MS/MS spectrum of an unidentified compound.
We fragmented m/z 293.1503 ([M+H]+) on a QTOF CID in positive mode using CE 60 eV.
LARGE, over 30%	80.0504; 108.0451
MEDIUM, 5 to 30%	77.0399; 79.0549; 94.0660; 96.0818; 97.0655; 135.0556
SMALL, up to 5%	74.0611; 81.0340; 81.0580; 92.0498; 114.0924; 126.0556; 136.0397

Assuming [M+H]+, subtracting the adduct gives 293.1503 - 1.0073 = 292.1430 Da for the neutral.
Even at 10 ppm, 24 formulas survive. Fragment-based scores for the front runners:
C8H20N8O2S +0.1 ppm, 95%
C15H20N2O4 +2.5 ppm, 100%
C13H17FN6O -6.0 ppm, 100%
Tie-break: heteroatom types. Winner C15H20N2O4 (+2.5 ppm, RDBE 7); runner-up C13H17FN6O needs more element kinds.
Reading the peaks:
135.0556 C7H7N2O+, loss of C8H14O3
108.0451 C6H6NO+, loss of C9H15NO3
97.0655 C6H9O+, loss of C9H12N2O3
80.0504 C5H6N+, loss of C10H15NO4
79.0549 C6H7+, loss of C9H14N2O4
Annotated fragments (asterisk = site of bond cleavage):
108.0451 *c1ncc(C)cc1O
97.0655 *CC1(*)CCCOC1
Conclusion: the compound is Cc1cnc(C(=O)N2CCOC3(CCCOC3)C2)c(O)c1, formula C15H20N2O4.
